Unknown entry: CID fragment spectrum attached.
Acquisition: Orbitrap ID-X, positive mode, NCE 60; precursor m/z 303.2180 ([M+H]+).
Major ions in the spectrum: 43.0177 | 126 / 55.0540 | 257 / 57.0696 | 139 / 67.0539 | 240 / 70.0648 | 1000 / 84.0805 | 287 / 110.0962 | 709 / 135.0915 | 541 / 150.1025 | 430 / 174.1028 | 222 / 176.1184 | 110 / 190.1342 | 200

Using [M+H]+, the arithmetic 303.2180 - 1.0073 gives 302.2107 Da for M.
Got 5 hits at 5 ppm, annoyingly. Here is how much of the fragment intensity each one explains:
C17H26N4O +0.2 ppm, 100%
C17H34S2 +1.8 ppm, 15%
C14H27FN4O2 -3.6 ppm, 65%
C16H30O5 +4.6 ppm, 18%
Formula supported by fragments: C17H26N4O, +0.2 ppm, RDBE 7.
Given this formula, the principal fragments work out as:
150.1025 C8H12N3+, loss of C9H15NO
135.0915 C8H11N2+, loss of C9H16N2O
110.0962 C7H12N+, loss of C10H15N3O
84.0805 C5H10N+, loss of C12H17N3O
70.0648 C4H8N+, loss of C13H19N3O; pyrrolinium (proline/pyrrolidine immonium)
67.0539 C5H7+, loss of C12H20N4O
55.0540 C4H7+, loss of C13H20N4O
Fragments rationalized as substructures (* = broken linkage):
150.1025 *Nc1cc(C)nc(C2CC2)n1
135.0915 *c1cc(C)nc(C2CC2)n1
70.0648 *C1CCN(*)C1
The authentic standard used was 2-cyclopropyl-6-methyl-N-[1-(oxan-4-yl)pyrrolidin-3-yl]pyrimidin-4-amine, C17H26N4O, SMILES Cc1cc(NC2CCN(C3CCOCC3)C2)nc(C2CC2)n1.
